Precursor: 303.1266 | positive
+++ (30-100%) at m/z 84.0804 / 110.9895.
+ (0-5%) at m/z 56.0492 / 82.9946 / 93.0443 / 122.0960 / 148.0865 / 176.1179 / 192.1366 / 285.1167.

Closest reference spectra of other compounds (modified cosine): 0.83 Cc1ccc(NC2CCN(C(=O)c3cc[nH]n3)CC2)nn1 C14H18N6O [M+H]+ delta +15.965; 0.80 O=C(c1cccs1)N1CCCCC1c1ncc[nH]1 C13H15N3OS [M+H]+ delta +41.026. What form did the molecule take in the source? [M+H]+. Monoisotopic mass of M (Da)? 302.1201. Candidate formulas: C15H18N4OS (-2.7 ppm), C16H19N2O2P (+3.0 ppm), C7H20ClFN8S (-3.6 ppm); 20 CHNOPSFCl formulas within 5 ppm. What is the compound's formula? C15H18N4OS. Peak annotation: 110.9895 C5H3OS+; 93.0443 C5H5N2+; 84.0804 C5H10N+. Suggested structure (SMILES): O=C(NCc1nccc(N2CCCCC2)n1)c1cccs1. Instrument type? Orbitrap ID-X. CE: NCE 60.
